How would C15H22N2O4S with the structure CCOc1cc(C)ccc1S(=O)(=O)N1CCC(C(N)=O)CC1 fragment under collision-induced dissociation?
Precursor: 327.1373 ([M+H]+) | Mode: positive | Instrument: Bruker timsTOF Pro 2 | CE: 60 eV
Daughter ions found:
<pre>
77.0388,0.466
78.0466,0.041
79.0549,0.323
85.0101,0.050
106.0361,0.080
107.0495,1.000
123.0454,0.103
188.0582,0.055
</pre>
CCS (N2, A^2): 172.2
